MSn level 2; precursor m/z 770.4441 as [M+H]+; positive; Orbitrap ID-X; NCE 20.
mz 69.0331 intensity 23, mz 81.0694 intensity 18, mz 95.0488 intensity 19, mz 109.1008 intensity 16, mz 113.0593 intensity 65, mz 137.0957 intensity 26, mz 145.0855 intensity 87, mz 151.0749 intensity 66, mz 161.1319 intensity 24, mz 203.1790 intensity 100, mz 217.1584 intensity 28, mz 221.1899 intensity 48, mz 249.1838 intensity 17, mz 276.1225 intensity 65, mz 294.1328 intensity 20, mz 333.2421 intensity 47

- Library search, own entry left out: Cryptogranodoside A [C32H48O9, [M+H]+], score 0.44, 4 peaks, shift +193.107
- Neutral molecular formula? C43H63NO11
- Top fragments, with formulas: 161.1319 C12H17+, 151.0749 C9H11O2+, 145.0855 C7H13O3+, 137.0957 C9H13O+, 113.0593 C6H9O2+, 95.0488 C6H7O+, 81.0694 C6H9+, 69.0331 C4H5O+
- Class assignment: Macrolides and analogues / Milbemycins
- Inferred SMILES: C1C2CC3(CCC(C)C(C4CCCCC4)O3)OC1CC=C(C)C(OC1CC(OC)C(O)C(C)O1)C(C)C=CC=C1COC3C(=NO)C(C)=CC(C(=O)O2)C13O
- Identity: selamectin
